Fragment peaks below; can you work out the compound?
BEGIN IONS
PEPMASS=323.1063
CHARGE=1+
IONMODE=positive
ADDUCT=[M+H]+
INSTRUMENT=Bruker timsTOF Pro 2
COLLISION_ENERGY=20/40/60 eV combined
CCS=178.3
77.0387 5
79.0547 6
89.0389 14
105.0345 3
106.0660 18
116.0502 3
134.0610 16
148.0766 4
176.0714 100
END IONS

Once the [M+H]+ adduct is accounted for, M = 323.1063 - 1.0073 = 322.0990 Da.
Elemental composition C15H18N2O4S (+0.9 ppm, RDBE 8), picked from 69 formulas within 10 ppm.
Proposed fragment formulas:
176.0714 C10H10NO2+, loss of C5H9NO2S
148.0766 C9H10NO+, loss of C6H9NO3S
134.0610 C8H8NO+, loss of C7H11NO3S
106.0660 C7H8N+, loss of C8H11NO4S
89.0389 C7H5+, loss of C8H14N2O4S
79.0547 C6H7+, loss of C9H12N2O4S
77.0387 C6H5+, loss of C9H14N2O4S; phenyl
Fragment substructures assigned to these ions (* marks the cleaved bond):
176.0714 *C(=O)c1ccc(CNC(C)=O)cc1
148.0766 *c1ccc(CNC(C)=O)cc1
106.0660 *NCc1ccc(*)cc1
89.0389 *Cc1ccc(*)cc1
Note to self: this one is CC(=O)NCc1ccc(C(=O)NC2(C(=O)O)CCSC2)cc1, C15H18N2O4S.
